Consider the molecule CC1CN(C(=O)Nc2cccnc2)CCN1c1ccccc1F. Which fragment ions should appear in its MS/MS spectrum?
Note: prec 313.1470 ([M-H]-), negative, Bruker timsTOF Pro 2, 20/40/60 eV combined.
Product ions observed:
Mz: 93.0459 h: 0.029
Mz: 110.0413 h: 0.077
Mz: 116.0507 h: 0.033
Mz: 136.0571 h: 0.082
Mz: 173.1086 h: 0.110
Mz: 193.1148 h: 1.000
Mz: 313.1477 h: 0.775
